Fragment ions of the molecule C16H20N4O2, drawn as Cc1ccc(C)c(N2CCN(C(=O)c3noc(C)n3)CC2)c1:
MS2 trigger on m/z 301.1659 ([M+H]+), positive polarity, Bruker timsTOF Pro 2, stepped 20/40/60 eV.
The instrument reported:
- 105.070 / 35 = C8H9+
- 117.058 / 30 = C8H7N+
- 130.066 / 31 = C9H8N+
- 131.073 / 52 = C9H9N+
- 132.081 / 87 = C9H10N+
- 133.089 / 26 = C9H11N+
- 138.067 / 48 = C6H8N3O+
- 144.081 / 36 = C10H10N+
- 145.085 / 33
- 146.096 / 51 = C10H12N+
- 148.112 / 42 = C10H14N+
- 158.096 / 30 = C11H12N+
- 160.112 / 47 = C11H14N+
- 187.123 / 100 = C12H15N2+
- 188.130 / 62 = C12H16N2+
- 217.134 / 85 = C13H17N2O+
- 240.150 / 24
- 242.129 / 85
- 259.156 / 81 = C14H19N4O+
- 301.166 / 62 = C16H21N4O2+
CCS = 175.8
